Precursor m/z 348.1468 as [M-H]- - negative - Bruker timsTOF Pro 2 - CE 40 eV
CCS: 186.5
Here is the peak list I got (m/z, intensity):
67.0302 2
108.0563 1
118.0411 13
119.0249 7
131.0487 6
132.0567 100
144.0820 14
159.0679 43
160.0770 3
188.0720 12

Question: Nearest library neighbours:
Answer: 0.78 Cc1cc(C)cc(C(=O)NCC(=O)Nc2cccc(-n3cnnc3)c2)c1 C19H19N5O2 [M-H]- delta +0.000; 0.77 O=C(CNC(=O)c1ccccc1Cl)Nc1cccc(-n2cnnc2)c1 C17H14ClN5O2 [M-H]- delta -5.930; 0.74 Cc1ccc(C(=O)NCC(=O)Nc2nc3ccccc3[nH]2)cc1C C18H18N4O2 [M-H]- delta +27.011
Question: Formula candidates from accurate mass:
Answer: C19H19N5O2 (+0.6 ppm), C13H26F3NO4S (+1.8 ppm), C16H23N5O2S (-9.1 ppm); 54 CHNOPSFCl formulas within 10 ppm
Question: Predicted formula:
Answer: C19H19N5O2
Question: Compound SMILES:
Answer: Cc1cc(C)cc(C(=O)NCC(=O)Nc2cccnc2-n2cccn2)c1
